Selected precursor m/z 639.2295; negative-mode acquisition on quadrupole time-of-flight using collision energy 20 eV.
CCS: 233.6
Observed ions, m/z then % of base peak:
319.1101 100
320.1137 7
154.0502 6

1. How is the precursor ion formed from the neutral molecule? [2M-H]-
2. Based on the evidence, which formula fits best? C16H17FN2O4
3. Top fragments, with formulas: 319.1101 C16H16FN2O4-, 154.0502 C7H8NO3-
4. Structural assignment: O=C(CCN1C(=O)CCc2cc(F)ccc21)NC1(C(=O)O)CC1
